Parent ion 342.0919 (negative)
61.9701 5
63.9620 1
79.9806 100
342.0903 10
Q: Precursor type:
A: [M-H]-
Q: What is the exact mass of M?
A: 343.0991
Q: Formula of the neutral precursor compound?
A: C17H17N3O3S
Q: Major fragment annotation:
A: 79.9806 H2NO2S-, 61.9701 NOS-
Q: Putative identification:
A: Enpp-1-IN-1
Q: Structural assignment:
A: COc1ccc2c(-c3ccc(CNS(N)(=O)=O)cc3)ccnc2c1
Q: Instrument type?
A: Orbitrap ID-X
Q: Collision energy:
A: NCE 15
